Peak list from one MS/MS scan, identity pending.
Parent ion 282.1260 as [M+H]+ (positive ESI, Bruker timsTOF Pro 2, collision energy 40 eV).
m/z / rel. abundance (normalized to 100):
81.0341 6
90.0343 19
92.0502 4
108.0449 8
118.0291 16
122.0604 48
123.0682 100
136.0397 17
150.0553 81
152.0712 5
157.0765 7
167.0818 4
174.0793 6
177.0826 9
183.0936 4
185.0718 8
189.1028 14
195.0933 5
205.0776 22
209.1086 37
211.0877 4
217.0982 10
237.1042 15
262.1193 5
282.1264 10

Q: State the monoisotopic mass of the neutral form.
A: 281.1176
Q: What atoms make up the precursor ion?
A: C13H17FN3O3+
Q: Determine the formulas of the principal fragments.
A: 209.1086 C11H14FN2O+, 205.0776 C11H10FN2O+, 150.0553 C8H8NO2+, 123.0682 C7H9NO+, 122.0604 C7H8NO+
Q: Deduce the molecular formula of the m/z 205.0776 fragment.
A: C11H10FN2O+
Q: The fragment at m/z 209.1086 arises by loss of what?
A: C2H3NO2
Q: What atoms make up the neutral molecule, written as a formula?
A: C13H16FN3O3
Q: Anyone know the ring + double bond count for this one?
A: 7
Q: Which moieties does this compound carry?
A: amide; methoxy; pyridine; pyrrolidine
Q: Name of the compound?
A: (2S,4R)-4-fluoro-1-(2-methoxy-6-methylpyridine-4-carbonyl)pyrrolidine-2-carboxamide
Q: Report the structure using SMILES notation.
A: COc1cc(C(=O)N2CC(F)CC2C(N)=O)cc(C)n1
